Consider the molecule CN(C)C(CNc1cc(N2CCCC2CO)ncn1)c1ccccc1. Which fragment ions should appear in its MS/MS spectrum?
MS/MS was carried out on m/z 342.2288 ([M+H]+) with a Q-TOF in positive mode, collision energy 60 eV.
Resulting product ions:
134.0593:999
107.0483:536
237.1136:291 [C14H13N4+]
169.0763:274
103.0546:261 [C8H7+]
120.0813:236 [C8H10N+]
297.1707:212 [C17H21N4O+]
238.1207:178
265.1449:175 [C16H17N4+]
142.0656:171
161.0824:168 [C8H9N4+]
211.1074:157
162.0899:137
225.1138:134 [C13H13N4+]
91.0545:102 [C7H7+]
115.0545:98 [C9H7+]
197.0943:82
147.0664:78 [C7H7N4+]
Collision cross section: 188.6
